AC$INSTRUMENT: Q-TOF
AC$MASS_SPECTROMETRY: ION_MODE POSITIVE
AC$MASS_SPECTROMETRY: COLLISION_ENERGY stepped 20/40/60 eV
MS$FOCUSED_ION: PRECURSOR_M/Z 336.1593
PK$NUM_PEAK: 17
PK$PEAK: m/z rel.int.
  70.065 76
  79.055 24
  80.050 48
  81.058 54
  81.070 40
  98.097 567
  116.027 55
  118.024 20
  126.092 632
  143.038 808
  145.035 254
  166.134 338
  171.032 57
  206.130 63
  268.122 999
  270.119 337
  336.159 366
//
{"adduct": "[M+H]+", "formula": "C16H22ClN5O", "smiles": "C1CCCN(C(=O)Cn2nc(C)c(Cl)c2C)C1Cn1cccn1"}
